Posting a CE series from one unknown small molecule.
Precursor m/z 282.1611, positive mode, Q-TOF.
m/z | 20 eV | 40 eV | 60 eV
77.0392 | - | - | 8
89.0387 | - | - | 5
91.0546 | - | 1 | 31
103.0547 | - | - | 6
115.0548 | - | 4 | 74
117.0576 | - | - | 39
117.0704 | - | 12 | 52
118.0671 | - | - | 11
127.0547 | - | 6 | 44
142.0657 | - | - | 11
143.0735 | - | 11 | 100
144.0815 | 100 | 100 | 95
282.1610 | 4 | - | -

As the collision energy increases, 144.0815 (C10H10N+) gives way to 143.0735 (C10H9N+) as the dominant ion.
adduct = [M+H]+
fragments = 144.0815 C10H10N+; 143.0735 C10H9N+; 142.0657 C10H8N+; 127.0547 C10H7+; 118.0671 C8H8N+; 117.0576 C8H7N+; 115.0548 C9H7+
formula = C17H19N3O
smiles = N#CC1(C(=O)NCCc2c[nH]c3ccccc23)CCCC1
name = 1-cyano-N-[2-(1H-indol-3-yl)ethyl]cyclopentane-1-carboxamide
